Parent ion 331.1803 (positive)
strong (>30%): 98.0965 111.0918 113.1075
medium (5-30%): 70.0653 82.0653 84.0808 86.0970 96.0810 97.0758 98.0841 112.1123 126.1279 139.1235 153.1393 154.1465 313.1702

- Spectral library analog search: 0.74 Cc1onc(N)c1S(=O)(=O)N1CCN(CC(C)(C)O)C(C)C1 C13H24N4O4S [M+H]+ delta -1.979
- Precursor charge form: [M+H]+
- Elemental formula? C14H26N4O3S
- Which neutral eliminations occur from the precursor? H2O (water) to 313.1702
- Which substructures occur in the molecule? alcohol, tertiary amine, sulfonamide, piperazine, pyrazole
- What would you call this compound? 1-{4-[(1,4-dimethyl-1H-pyrazol-5-yl)sulfonyl]-3-methylpiperazin-1-yl}-2-methylpropan-2-ol
- Canonical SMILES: Cc1cnn(C)c1S(=O)(=O)N1CCN(CC(C)(C)O)CC1C
- Instrument: Bruker timsTOF Pro 2
- Collision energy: 40 eV
- CCS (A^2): 170.2
